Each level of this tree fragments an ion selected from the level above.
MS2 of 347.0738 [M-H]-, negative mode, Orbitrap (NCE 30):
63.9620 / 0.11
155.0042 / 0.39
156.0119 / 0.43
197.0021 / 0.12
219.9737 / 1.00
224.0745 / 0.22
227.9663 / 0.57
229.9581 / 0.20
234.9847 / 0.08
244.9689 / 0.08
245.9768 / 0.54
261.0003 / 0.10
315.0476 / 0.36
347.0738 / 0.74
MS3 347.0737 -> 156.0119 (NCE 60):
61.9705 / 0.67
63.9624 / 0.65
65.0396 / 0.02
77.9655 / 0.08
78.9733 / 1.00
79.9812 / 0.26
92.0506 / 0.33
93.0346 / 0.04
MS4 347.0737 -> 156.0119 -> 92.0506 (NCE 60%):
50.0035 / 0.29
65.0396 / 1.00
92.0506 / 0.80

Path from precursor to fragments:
C13H19N2O5S2- -(C7H13NO3S)-> C6H6NO2S- -(O2S)-> C6H6N-
{"formula": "C13H20N2O5S2", "smiles": "COC1CC(NS(=O)(=O)c2cccc(S(N)(=O)=O)c2)C1(C)C"}
